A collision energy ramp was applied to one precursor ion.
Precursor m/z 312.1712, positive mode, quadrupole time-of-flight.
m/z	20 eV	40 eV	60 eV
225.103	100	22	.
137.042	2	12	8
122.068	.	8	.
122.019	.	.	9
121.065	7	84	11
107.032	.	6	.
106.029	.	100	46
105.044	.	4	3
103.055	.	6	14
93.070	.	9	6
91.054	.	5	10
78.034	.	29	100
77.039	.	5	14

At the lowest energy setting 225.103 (C14H13N2O+) is the base peak; at the highest, 78.034 (C5H4N+) is.
Adduct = [M+H]+
Fragments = 225.103 C14H13N2O+; 106.029 C6H4NO+; 103.055 C8H7+; 78.034 C5H4N+; 77.039 C6H5+
Formula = C18H21N3O2
Smiles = CC(C)C(=O)NC(C)c1ccc(NC(=O)c2ccncc2)cc1
